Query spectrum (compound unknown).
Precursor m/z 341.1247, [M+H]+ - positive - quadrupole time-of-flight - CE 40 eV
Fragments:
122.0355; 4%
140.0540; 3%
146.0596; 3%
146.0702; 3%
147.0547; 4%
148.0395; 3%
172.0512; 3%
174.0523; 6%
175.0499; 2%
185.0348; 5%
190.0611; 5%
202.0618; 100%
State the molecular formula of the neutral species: C17H16N4O4
Give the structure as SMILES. NC(=O)Cn1ccc(NC(=O)c2occc2COc2ccccc2)n1
Compound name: N-[1-(carbamoylmethyl)-1H-pyrazol-3-yl]-3-(phenoxymethyl)furan-2-carboxamide
